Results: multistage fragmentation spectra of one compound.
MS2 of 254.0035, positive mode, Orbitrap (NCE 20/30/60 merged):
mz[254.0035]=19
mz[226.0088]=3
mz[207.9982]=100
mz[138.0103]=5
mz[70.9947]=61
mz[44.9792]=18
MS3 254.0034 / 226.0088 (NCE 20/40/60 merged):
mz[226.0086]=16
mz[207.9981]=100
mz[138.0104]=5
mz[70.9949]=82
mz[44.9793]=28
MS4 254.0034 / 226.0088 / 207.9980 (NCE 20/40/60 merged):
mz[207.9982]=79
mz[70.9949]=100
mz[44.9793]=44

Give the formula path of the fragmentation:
C11H9ClNO2S+, minus CO gives C10H9ClNOS+, minus H2O gives C10H7ClNS+
What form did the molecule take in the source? [M+H]+
Chemical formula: C11H8ClNO2S
Any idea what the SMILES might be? c1ccc(Cl)cc1-c1nc(CC(=O)O)cs1
